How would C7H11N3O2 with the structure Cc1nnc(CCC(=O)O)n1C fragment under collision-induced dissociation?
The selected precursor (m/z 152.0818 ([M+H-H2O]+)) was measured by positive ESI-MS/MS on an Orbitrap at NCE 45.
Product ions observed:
Major [over 30%]: 55.018 56.049 98.071 110.071 124.087
Moderate [5 to 30%]: 42.034 68.049 69.044 93.057 152.081
